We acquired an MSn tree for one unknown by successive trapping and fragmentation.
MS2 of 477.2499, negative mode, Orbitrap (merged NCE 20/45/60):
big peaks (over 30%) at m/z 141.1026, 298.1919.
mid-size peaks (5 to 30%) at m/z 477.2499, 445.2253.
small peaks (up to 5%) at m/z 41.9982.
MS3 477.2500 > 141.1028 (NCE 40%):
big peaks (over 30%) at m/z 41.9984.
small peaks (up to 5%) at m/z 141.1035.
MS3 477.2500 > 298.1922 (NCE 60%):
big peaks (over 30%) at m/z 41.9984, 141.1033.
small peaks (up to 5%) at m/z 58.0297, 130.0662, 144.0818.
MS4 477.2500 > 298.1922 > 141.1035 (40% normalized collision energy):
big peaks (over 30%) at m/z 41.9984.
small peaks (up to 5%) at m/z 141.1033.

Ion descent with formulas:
C27H33N4O4- -(C20H20N2O3)-> C7H13N2O-
C27H33N4O4- -(C9H9NO3)-> C18H24N3O- -(C11H11N)-> C7H13N2O-
Question: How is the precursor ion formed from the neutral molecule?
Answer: [M-H]-
Question: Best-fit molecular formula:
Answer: C27H34N4O4
Question: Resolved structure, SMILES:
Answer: COC(=O)c1c(C)[nH]c(C(=O)N2CCC(CC(=O)NCCc3c[nH]c4ccc(C)cc34)CC2)c1C
